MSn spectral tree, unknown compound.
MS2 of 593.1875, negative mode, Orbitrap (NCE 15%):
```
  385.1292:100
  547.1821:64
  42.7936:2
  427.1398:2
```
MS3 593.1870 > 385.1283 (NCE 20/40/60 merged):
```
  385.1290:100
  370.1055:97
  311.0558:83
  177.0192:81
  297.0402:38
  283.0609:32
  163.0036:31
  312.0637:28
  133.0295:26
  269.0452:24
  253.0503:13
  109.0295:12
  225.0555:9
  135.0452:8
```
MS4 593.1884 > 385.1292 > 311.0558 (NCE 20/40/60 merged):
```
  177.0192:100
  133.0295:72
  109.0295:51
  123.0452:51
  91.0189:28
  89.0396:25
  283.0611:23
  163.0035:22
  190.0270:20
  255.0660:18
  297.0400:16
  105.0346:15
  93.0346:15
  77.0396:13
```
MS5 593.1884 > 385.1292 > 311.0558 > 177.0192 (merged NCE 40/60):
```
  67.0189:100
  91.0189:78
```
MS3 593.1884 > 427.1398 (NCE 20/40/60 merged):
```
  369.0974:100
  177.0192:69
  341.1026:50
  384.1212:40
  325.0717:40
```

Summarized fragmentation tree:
C28H33O14- -(C7H12O7)-> C21H21O7- -(C4H10O)-> C17H11O6-
C28H33O14- -(C5H10O6)-> C23H23O8-
{"adduct": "[M+HCOO]-", "formula": "C27H32O12", "smiles": "O(C)c1ccc(-c2oc3c(CCC(C)(C)O)c(OC4OC(CO)C(O)C(O)C4O)cc(O)c3c(=O)c2O)cc1", "name": "Maohuoside A"}
